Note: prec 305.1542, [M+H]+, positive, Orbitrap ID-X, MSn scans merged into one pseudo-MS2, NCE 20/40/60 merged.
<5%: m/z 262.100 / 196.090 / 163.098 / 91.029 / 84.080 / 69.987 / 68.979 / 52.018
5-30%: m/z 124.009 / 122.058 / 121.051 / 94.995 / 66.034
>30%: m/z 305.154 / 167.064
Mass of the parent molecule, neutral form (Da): 304.1470. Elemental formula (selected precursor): C14H21N6S+. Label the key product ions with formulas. 262.100 C11H14N6S+, 66.034 C4H4N+, 52.018 C3H2N+. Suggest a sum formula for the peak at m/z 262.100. C11H14N6S+. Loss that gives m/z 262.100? C3H7. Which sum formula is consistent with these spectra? C14H20N6S. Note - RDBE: 8. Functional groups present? pyrazole. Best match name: 3-isobutyl-6-(3-isobutyl-1H-pyrazol-5-yl)[1,2,4]triazolo[3,4-b][1,3,4]thiadiazole. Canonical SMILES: CC(C)Cc1nnc2sc(-c3cc(CC(C)C)[nH]n3)nn12.
